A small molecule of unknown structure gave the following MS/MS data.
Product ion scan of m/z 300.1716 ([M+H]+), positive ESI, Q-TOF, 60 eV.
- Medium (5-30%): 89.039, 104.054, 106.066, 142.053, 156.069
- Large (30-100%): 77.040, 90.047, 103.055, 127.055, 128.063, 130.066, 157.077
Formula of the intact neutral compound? C17H21N3O2
Q: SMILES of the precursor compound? c1cnn(-c2ccc(CN3CCOCC34CCOC4)cc2)c1
